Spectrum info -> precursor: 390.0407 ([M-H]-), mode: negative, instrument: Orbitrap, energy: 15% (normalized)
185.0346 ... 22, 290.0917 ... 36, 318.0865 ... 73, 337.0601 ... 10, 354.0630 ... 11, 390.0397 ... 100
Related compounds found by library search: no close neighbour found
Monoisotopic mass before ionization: 391.0490
What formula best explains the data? C18H15Cl2N3O3
What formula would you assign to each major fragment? 354.0630 C18H13ClN3O3-, 318.0865 C18H12N3O3-, 290.0917 C17H12N3O2-
Functional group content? amide, aniline nitrogen, benzene ring, aryl chloride
Identify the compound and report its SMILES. Cc1noc(C)c1-c1cc(Cl)c(Nc2ccccc2C(=O)NO)c(Cl)c1
